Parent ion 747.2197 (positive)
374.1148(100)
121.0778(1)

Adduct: [2M+H]+
Neutral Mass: 373.1072
Formula: C16H18F3N3O2S
Precursor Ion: C32H37F6N6O4S2+
Name: N-({5H,6H,7H,8H-imidazo[1,2-a]pyridin-7-yl}methyl)-1-[2-(trifluoromethyl)phenyl]methanesulfonamide
Smiles: O=S(=O)(Cc1ccccc1C(F)(F)F)NCC1CCn2ccnc2C1
Instrument: Bruker timsTOF Pro 2
Collision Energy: stepped 20/40/60 eV
Ccs: 248.0
